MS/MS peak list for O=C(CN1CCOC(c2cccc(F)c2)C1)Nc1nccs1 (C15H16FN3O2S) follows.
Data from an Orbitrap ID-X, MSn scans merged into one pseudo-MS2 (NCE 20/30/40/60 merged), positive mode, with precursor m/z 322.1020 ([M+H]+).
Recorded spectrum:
MEDIUM [5-30%]: 109.045 [C7H6F+], 322.102 [C15H17FN3O2S+], 164.087 [C10H11FN+], 222.092 [C12H13FNO2+], 103.054 [C8H7+], 136.056 [C8H7FN+], 123.060 [C8H8F+], 83.029, 148.056 [C9H7FN+], 135.060 [C9H8F+], 56.049 [C3H6N+]. LARGE [>30%]: 194.097 [C11H13FNO+].
